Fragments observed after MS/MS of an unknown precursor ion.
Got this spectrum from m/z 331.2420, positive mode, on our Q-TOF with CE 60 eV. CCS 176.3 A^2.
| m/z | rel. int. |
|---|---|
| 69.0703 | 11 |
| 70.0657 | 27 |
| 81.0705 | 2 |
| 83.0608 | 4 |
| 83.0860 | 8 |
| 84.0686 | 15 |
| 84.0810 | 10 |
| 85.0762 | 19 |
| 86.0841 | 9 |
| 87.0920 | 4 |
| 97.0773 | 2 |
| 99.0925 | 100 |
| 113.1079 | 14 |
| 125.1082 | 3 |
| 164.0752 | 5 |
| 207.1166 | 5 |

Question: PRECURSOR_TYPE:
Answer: [M+H]+
Question: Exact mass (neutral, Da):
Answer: 330.2341
Question: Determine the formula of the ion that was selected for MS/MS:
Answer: C17H35N2O2S+
Question: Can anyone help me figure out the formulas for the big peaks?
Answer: 113.1079 C6H13N2+, 99.0925 C5H11N2+, 86.0841 C4H10N2+, 85.0762 C4H9N2+, 84.0810 C5H10N+, 84.0686 C4H8N2+, 70.0657 C4H8N+, 69.0703 C5H9+
Question: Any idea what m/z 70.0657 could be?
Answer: C4H8N+
Question: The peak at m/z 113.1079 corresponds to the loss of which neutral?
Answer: C11H22O2S
Question: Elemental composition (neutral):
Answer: C17H34N2O2S
Question: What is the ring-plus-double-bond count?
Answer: 2
Question: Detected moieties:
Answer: tertiary amine; piperazine
Question: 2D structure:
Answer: CCS(=O)(=O)CCN1CCN(C2CCC(C(C)C)CC2)CC1
